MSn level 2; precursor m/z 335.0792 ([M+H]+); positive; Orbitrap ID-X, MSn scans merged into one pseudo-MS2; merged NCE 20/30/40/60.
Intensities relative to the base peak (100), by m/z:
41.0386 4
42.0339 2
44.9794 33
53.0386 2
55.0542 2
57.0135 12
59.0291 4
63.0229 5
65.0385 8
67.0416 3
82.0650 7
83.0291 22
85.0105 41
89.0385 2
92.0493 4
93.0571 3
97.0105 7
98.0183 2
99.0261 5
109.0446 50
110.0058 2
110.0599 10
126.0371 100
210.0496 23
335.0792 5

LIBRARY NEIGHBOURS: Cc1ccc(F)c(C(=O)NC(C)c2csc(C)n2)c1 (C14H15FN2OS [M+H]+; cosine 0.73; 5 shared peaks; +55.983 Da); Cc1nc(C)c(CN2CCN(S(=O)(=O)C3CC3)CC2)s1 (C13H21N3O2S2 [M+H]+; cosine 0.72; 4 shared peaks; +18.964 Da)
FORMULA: C15H15FN4S2
FRAGMENTS: 210.0496 C9H9FN3S+; 126.0371 C6H8NS+; 109.0446 C7H6F+; 99.0261 C5H7S+; 97.0105 C5H5S+; 85.0105 C4H5S+; 44.9794 CHS+
DIAGNOSTIC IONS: 109.0446 = fluorobenzyl
SMILES: Cc1ccsc1CNn1cnnc1SCc1ccccc1F
